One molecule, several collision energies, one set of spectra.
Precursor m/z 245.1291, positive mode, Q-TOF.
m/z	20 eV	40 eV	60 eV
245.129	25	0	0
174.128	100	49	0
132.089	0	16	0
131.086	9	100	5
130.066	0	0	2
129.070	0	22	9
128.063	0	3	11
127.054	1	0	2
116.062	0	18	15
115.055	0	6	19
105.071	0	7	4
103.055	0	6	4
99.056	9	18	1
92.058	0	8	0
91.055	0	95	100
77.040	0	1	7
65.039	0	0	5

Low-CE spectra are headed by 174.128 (C12H16N+); high-CE spectra are headed by 91.055 (C7H7+).
Q: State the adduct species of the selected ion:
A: [M+H-NH3]+
Q: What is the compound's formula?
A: C14H19N3O2
Q: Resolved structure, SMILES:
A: CC(C(=O)NC(N)=O)N1CCC(c2ccccc2)C1
